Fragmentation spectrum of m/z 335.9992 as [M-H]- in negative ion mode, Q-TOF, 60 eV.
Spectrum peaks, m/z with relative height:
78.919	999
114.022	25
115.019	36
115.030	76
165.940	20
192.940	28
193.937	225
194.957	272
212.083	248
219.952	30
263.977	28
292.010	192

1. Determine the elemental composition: C13H12BrN3O3
2. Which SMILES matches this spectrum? Brc1ccc2[nH]nc(C(=O)N3CCCC3C(=O)O)c2c1
